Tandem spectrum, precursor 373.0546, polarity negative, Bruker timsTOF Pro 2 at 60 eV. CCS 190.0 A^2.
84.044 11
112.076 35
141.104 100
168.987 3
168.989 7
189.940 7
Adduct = [M-H]-
Neutral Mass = 374.0623
Formula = C16H20Cl2N2O2S
Rdbe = 7
Groups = amide, thioether, benzene ring, piperidine, aryl chloride
Smiles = CC(=O)N1CCC(NC(=O)CSCc2ccc(Cl)cc2Cl)CC1
Name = N-(1-acetylpiperidin-4-yl)-2-{[(2,4-dichlorophenyl)methyl]sulfanyl}acetamide
